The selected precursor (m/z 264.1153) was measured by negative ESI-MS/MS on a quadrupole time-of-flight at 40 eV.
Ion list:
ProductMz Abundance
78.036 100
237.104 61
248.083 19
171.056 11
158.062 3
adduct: [M-H]-
formula: C16H15N3O
fragments: 248.083 C15H10N3O-, 237.104 C15H13N2O-, 171.056 C10H7N2O-, 158.062 C10H8NO-, 78.036 C5H4N-
name: N-[4-(1-cyano-1-methylethyl)phenyl]pyridine-4-carboxamide
smiles: CC(C)(C#N)c1ccc(NC(=O)c2ccncc2)cc1
